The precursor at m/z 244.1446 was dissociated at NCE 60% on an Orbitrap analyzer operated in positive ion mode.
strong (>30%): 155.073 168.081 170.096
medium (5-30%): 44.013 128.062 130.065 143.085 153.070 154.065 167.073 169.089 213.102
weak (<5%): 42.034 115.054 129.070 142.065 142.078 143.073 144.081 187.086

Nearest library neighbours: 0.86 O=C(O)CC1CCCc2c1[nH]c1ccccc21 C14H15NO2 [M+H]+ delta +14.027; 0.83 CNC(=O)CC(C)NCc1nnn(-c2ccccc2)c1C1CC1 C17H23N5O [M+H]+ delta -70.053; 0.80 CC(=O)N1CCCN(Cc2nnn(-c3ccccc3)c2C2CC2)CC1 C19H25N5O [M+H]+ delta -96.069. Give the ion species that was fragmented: [M+H]+. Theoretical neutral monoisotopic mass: 243.1372. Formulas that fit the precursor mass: C6H19ClFN7 (-0.5 ppm), C14H17N3O (+0.7 ppm), C11H18FN3O2 (-4.0 ppm). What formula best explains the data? C14H17N3O. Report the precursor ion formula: C14H18N3O+. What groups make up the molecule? amide, secondary amine, benzene ring, indole. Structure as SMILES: C(N)(=O)c1ccc2[nH]c3c(c2c1)CC(NC)CC3. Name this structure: Frovatriptan.
